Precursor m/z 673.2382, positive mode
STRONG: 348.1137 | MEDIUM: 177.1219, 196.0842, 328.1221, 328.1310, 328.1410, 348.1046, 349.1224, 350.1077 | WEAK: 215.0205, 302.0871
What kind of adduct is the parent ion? [2M+Na]+
Neutral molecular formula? C18H19N3OS
Formula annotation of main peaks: 348.1137 C18H19N3NaOS+, 196.0842 C10H11N3Na+
Which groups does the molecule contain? amide; thioether; benzene ring; imidazole
Elucidated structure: CCn1c(CNC(=O)CSc2ccccc2)nc2ccccc21
Instrument: Bruker timsTOF Pro 2
Energy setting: 20/40/60 eV combined
Collision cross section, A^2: 249.6
